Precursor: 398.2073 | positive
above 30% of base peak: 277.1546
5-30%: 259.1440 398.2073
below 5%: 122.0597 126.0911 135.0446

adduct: [M+H]+
formula: C22H27N3O4
fragments: 277.1546 C15H21N2O3+, 259.1440 C15H19N2O2+
rdbe: 11
groups: amide, benzene ring, piperidine
smiles: Cc1cc(C)c(C(=O)N2CCC(CC(=O)NCc3ccc4c(c3)OCO4)CC2)[nH]1
name: N-[(2H-1,3-BENZODIOXOL-5-YL)METHYL]-2-[1-(3,5-DIMETHYL-1H-PYRROLE-2-CARBONYL)PIPERIDIN-4-YL]ACETAMIDE
instrument: Orbitrap ID-X
collision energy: NCE 15
